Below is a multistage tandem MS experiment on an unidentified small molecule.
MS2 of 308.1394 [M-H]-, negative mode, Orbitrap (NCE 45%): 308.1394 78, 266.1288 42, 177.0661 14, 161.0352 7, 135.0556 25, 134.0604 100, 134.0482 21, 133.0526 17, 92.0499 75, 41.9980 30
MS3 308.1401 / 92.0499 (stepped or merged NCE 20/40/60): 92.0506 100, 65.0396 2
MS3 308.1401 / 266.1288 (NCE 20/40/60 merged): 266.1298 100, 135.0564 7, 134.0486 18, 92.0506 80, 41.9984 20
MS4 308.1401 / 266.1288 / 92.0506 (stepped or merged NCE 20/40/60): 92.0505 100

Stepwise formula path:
C18H18N3O2-, minus C12H12N2O2 gives C6H6N-
C18H18N3O2-, minus C2H2O gives C16H16N3O-, minus C10H10N2O gives C6H6N-
Based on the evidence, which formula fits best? C18H19N3O2. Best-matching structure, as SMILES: CC(=O)Nc1ccc(C(=O)NCc2ccc(C3CC3)nc2)cc1.
